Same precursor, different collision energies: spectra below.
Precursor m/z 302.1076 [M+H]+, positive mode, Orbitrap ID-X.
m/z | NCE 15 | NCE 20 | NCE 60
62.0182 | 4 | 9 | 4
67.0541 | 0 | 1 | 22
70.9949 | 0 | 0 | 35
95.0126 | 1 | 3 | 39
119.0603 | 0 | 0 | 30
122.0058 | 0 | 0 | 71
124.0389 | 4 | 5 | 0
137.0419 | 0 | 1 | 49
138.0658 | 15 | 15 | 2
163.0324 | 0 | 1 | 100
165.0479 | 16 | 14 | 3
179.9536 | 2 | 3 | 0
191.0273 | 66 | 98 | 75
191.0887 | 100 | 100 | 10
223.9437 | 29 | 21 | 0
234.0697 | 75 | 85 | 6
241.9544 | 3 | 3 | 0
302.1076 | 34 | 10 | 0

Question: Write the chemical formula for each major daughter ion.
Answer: 234.0697 C11H12N3OS+, 191.0273 C9H7N2OS+, 165.0479 C8H9N2S+, 163.0324 C8H7N2S+, 138.0658 C6H8N3O+
Question: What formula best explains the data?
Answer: C14H15N5OS
Question: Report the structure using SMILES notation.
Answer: Cc1nc(-n2cccc2)sc1C(=O)NCCn1cccn1
